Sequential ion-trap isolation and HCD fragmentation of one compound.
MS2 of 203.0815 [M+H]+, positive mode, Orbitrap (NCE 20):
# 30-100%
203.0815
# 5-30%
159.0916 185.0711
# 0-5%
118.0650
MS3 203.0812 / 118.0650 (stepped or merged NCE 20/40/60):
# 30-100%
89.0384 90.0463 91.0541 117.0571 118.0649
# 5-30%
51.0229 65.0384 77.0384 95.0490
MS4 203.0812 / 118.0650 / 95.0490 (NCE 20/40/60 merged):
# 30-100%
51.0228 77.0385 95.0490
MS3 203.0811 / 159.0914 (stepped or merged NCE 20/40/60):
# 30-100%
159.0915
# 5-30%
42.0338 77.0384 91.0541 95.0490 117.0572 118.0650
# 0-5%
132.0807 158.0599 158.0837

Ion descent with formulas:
C11H11N2O2+, minus CO2 gives C10H11N2+
Question: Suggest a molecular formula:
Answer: C11H10N2O2
Question: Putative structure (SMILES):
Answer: Cc1nn(-c2ccccc2)cc1C(=O)O
